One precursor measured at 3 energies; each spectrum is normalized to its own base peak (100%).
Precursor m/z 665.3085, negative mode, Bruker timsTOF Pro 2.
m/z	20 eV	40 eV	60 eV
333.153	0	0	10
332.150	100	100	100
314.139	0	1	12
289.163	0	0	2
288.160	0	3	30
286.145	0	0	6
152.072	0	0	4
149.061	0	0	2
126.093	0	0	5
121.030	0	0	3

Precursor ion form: [2M-H]-. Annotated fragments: 332.150 C18H22NO5-; 314.139 C18H20NO4-; 288.160 C17H22NO3-. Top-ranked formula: C18H23NO5. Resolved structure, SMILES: O=C(O)C1CCCC(C(=O)NCCc2ccc3c(c2)OCCO3)C1. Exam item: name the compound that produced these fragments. 3-{[2-(2,3-dihydro-1,4-benzodioxin-6-yl)ethyl]carbamoyl}cyclohexane-1-carboxylic acid.
